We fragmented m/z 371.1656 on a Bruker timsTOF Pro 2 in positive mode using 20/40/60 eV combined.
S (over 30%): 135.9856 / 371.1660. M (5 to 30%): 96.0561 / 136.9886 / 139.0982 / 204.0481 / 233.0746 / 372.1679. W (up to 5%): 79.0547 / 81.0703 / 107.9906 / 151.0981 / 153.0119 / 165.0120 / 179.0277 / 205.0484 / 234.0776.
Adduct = [M+H]+
Formula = C18H22N6OS
Groups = amide; tertiary amine; nitrile; thiophene; pyrimidine
Smiles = CN(Cc1nccc(N)n1)C1CCCN(C(=O)c2sccc2C#N)CC1
